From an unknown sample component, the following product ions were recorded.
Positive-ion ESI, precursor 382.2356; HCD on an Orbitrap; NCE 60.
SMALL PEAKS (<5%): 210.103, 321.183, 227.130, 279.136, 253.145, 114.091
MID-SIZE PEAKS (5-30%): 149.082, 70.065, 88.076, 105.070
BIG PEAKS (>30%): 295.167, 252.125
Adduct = [M+H]+
Formula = C20H27N7O
Smiles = c1(C)ccc(Nc2nc(N3CCN(CCO)CC3)nc3c2cnn3C)cc1C
